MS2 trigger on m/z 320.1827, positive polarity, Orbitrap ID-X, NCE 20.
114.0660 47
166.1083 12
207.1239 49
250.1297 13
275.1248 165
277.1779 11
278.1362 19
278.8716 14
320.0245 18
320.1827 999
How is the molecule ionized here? [M+H]+
Q: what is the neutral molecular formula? C14H21N7O2
Q: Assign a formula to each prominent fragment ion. 275.1248 C12H15N6O2+
What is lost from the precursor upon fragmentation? C2H7N (dimethylamine or ethylamine) to 275.1248
Structure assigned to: 4-N-ethyl-2-N,2-N-dimethyl-6-(6-propoxypyridazin-3-yl)oxy-1,3,5-triazine-2,4-diamine
Enter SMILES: CCCOc1ccc(Oc2nc(NCC)nc(N(C)C)n2)nn1
